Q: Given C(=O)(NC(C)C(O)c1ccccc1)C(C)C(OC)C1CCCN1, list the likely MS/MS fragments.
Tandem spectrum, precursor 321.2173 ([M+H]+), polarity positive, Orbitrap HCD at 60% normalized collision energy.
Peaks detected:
+++ [over 30%]: m/z 95.0851 110.0960 117.0694 134.0960 138.0909
++ [5 to 30%]: m/z 56.0492 67.0538 69.0331 91.0539 93.0695 115.0538 170.1173
+ [up to 5%]: m/z 55.0540 70.0648 82.0647 114.0909
